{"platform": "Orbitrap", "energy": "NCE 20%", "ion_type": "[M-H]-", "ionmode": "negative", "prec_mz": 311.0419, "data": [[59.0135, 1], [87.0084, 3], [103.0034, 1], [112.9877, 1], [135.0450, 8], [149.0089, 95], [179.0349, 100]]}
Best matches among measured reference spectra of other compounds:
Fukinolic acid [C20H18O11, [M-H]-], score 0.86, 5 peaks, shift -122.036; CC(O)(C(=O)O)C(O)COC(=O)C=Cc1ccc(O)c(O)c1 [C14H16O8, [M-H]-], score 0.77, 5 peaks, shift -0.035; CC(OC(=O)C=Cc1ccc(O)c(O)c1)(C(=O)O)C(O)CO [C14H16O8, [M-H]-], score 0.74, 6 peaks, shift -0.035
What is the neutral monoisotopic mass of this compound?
312.0481
What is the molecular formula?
C13H12O9
What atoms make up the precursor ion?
C13H11O9-
Class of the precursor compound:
Phenylpropanoids and polyketides > Cinnamic acids and derivatives > Hydroxycinnamic acids and derivatives
Anyone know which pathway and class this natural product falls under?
Shikimates and Phenylpropanoids / Phenylpropanoids (C6-C3) / Cinnamic acids and derivatives
Moieties:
carboxylic acid; ester; phenol; alcohol; benzene ring
Identity:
caftaric acid
Deduced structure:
O=C(C=Cc1ccc(O)c(O)c1)OC(C(=O)O)C(O)C(=O)O
What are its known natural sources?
Vitis vinifera, Echinacea purpurea, Echinacea pallida and others
